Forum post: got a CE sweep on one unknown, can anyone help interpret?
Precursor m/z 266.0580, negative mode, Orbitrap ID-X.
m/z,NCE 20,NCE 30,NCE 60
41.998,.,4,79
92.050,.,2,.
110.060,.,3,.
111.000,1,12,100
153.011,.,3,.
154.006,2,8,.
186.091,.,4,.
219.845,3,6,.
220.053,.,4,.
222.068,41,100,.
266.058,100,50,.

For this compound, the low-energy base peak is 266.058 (C13H13ClNO3-) and the high-energy base peak is 111.000 (C6H4Cl-).
Identify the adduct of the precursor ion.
[M-H]-
Determine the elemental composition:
C13H14ClNO3
2D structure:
O=C(O)C1CCN(C(=O)c2ccc(Cl)cc2)CC1
